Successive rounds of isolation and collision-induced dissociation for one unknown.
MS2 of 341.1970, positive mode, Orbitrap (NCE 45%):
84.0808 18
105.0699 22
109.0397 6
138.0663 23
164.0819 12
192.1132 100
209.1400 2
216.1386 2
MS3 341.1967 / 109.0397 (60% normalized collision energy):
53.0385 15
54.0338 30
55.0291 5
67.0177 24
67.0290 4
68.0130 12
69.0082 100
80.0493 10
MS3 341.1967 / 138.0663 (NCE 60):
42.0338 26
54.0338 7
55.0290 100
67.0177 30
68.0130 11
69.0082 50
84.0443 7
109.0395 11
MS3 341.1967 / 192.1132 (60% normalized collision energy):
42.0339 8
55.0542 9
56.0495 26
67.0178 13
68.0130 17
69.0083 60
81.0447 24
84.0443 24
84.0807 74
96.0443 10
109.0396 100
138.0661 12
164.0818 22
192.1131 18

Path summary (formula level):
C19H25N4O2+, minus C14H20N2O gives C5H5N2O+
C19H25N4O2+, minus C13H17NO gives C6H8N3O+
C19H25N4O2+, minus C9H11NO gives C10H14N3O+
1. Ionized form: [M+H]+
2. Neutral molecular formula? C19H24N4O2
3. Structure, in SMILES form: Cc1ccc(CC(=O)NC2CCCN(c3nc(C)cc(=O)[nH]3)C2)cc1
